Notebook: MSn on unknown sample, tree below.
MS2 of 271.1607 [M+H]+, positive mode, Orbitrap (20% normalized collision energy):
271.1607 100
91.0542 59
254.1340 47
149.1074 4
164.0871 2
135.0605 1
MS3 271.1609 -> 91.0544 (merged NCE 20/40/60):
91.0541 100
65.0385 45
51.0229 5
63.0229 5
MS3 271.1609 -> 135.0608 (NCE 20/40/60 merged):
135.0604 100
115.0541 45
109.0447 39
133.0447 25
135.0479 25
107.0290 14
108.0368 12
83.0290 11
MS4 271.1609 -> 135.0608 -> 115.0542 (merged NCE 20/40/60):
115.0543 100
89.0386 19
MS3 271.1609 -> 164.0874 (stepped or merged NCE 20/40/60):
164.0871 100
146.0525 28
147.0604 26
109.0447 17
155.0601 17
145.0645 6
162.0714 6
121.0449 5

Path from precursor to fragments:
C17H20FN2+ -(C10H13FN2)-> C7H7+
C17H20FN2+ -(C8H12N2)-> C9H8F+ -(FH)-> C9H7+
C17H20FN2+ -(C7H9N)-> C10H11FN+
Formula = C17H19FN2
Smiles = c1ccc(CN2CC(N)C(c3ccc(F)cc3)C2)cc1
